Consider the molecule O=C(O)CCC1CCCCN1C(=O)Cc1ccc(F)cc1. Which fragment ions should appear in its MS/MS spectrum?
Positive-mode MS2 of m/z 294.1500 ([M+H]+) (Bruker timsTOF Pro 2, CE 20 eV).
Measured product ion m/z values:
Major [over 30%]	140.1079
Moderate [5 to 30%]	158.1181,294.1509
Minor [up to 5%]	109.0459
Ion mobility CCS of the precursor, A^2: 166.1
